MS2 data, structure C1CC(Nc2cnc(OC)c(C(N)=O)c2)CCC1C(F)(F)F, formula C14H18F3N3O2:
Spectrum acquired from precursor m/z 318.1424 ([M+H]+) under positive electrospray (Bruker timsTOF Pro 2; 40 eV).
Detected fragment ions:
TALL (above 30% of base peak): 301.1161 [C14H16F3N2O2+],258.0980 [C12H13F3N2O+],243.1108 [C12H14F3N2+],147.0557 [C8H7N2O+],93.0450 [C5H5N2+]
MEDIUM (5-30%): 286.0921 [C13H13F3N2O2+],271.1055 [C13H14F3N2O+],202.0840,151.0506 [C7H7N2O2+],131.0665 [C7H9F2+],123.0555 [C6H7N2O+],121.0401 [C6H5N2O+],111.0607 [C7H8F+],109.0439 [C7H6F+],108.0321 [C5H4N2O+],95.0602 [C5H7N2+]
Ion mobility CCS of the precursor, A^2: 175.3
